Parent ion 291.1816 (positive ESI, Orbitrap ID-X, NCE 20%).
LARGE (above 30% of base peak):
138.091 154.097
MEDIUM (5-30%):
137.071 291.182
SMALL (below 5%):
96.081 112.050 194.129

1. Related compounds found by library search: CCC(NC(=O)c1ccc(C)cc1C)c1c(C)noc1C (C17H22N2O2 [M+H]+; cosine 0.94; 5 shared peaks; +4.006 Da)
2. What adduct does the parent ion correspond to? [M+H]+
3. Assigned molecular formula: C15H22N4O2
4. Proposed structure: Cc1noc(C)c1C(C)(C)NC(=O)c1cnn(C(C)C)c1
